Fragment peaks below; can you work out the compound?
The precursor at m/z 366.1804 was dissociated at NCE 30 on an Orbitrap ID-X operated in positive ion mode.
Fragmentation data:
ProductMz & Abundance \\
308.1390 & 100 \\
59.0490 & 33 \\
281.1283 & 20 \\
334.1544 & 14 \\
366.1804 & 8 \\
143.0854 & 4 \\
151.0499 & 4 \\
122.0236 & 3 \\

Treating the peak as [M+H]+ leaves a neutral of 366.1804 - 1.0073 = 365.1731 Da.
5 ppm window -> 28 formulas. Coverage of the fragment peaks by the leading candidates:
C15H24N7O2P +0.6 ppm, 100%
C11H21F2N9O3 -1.1 ppm, 98%
C21H23N3O3 -2.2 ppm, 100%
C12H25FN7O3P -2.5 ppm, 98%
Tie-break: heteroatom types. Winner C21H23N3O3 (-2.2 ppm, RDBE 12); runner-up C15H24N7O2P needs more element kinds.
Assign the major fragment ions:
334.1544 C20H20N3O2+, loss of methanol (CH4O)
308.1390 C18H18N3O2+, loss of C3H6O
281.1283 C17H17N2O2+, loss of C4H7NO
151.0499 C7H7N2O2+, loss of C14H17NO
143.0854 C11H11+, loss of C10H13N3O3
59.0490 C3H7O+, loss of C18H17N3O2
Assign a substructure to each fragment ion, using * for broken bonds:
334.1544 *CCOc1cc(C(=O)N2CCC(C#N)(c3ccccc3)CC2)ccn1
308.1390 *Oc1cc(C(=O)N2CCC(C#N)(c3ccccc3)CC2)ccn1
281.1283 *Oc1cc(C(=O)N2CCC(*)(c3ccccc3)CC2)ccn1
59.0490 *CCOC
The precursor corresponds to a C21H23N3O3 species with structure COCCOc1cc(C(=O)N2CCC(C#N)(c3ccccc3)CC2)ccn1.
